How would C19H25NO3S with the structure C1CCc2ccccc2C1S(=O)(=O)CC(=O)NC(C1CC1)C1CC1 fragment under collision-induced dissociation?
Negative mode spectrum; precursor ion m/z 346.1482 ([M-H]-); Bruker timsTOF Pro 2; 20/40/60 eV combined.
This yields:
Ion m/z	Relative	label
63.963	3	O2S-
78.987	8	CH3O2S-
152.108	19	C9H14NO-
215.062	100	C9H13NO3S-
216.070	41	C9H14NO3S-
282.187	12
346.149	56	C19H24NO3S-
Collision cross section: 183.3
